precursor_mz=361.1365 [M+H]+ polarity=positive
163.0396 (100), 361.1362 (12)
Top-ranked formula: C19H18F2N2O3. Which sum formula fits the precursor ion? C19H19F2N2O3+. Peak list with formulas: 163.0396 C9H7O3+. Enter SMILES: O=C(c1cccc2c1OCCO2)N1CCN(c2cc(F)ccc2F)CC1. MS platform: Bruker timsTOF Pro 2. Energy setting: 20 eV. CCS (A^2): 183.2.
